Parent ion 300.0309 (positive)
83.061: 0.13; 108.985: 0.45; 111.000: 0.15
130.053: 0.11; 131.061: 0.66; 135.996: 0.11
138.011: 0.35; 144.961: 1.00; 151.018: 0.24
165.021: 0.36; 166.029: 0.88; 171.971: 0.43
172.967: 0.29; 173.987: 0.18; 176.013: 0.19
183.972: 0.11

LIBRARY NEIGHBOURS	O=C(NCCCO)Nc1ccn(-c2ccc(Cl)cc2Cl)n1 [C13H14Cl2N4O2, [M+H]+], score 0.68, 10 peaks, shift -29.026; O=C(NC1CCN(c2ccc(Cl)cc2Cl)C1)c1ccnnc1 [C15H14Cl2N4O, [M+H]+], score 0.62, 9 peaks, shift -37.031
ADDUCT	[M+H]+
NEUTRAL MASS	299.0228
CANDIDATE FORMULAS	C12H11Cl2N3O2 (+2.6 ppm), C15H9NO4S (-5.4 ppm), C9H11ClFNO7 (+9.4 ppm); 57 CHNOPSFCl formulas within 10 ppm
FORMULA	C12H11Cl2N3O2
GROUPS	amide, alcohol, benzene ring, pyrazole, aryl chloride
SMILES	CC(O)C(=O)Nc1cnn(-c2ccc(Cl)cc2Cl)c1
INSTRUMENT	Bruker timsTOF Pro 2
COLLISION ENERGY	60 eV
CCS	168.7
